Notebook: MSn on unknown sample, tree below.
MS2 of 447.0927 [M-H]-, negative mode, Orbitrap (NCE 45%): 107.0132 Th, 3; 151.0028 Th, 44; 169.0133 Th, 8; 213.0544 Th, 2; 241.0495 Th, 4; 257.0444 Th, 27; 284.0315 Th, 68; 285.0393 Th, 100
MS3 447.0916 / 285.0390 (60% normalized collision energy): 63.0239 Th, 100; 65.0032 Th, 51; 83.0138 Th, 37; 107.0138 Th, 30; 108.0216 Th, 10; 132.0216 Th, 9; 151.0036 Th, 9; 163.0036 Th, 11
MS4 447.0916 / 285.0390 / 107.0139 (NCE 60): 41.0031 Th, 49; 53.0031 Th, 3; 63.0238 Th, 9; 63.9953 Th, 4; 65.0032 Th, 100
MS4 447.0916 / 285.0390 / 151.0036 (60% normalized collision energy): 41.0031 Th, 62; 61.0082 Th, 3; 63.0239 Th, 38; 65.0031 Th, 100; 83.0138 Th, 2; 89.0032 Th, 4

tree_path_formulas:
C21H19O11-, minus C6H10O5 gives C15H9O6-, minus C9H6O4 gives C6H3O2-
FORMULA	C21H20O11
NP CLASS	Shikimates and Phenylpropanoids / Flavonoids / Flavonols
SMILES	O=c1c(O)c(-c2ccc(O)cc2)oc2cc(OC3OC(CO)C(O)C(O)C3O)cc(O)c12
REPORTED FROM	Sedum sarmentosum, Maclura pomifera, Maclura cochinchinensis and others
